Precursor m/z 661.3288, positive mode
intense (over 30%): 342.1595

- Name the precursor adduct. [2M+Na]+
- Elemental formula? C17H22FN3O2
- Which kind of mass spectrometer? Bruker timsTOF Pro 2
- Energy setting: 40 eV
- CCS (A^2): 244.3
